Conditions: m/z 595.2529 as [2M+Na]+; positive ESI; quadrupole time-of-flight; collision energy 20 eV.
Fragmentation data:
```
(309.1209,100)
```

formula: C16H18N2O3
precursor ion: C32H36N4NaO6+
fragments: 309.1209 C16H18N2NaO3+
